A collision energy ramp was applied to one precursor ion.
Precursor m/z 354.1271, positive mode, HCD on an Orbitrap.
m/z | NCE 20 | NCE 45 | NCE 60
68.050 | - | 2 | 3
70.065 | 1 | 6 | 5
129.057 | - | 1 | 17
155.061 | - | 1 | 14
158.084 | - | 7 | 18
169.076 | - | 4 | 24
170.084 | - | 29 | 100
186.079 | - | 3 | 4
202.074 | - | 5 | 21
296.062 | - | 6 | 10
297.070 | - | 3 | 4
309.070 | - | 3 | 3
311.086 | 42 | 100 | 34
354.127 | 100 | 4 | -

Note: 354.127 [C19H20N3O2S+] is the top peak at low CE, replaced by 170.084 [C11H10N2+] once the energy is high.
Q: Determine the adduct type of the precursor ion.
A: [M+H]+
Q: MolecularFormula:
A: C19H19N3O2S
Q: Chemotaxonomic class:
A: Organoheterocyclic compounds > Diazinanes > Piperazines
Q: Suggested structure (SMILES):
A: O=S(=O)(c1ccccc1)c1cnc2c(N3CCNCC3)cccc2c1
Q: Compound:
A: Intepirdine
